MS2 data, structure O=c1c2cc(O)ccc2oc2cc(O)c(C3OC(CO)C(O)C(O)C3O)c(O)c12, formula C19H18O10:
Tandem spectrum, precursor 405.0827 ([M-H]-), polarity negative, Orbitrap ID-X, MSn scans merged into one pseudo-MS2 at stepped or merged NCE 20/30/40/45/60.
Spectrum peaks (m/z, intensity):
above 30% of base peak: 257.045 285.040 315.051. 5-30%: 213.056 255.030 256.038 297.040 405.082. below 5%: 93.035 157.066 185.061 198.032 211.040 227.035 243.029 269.045.
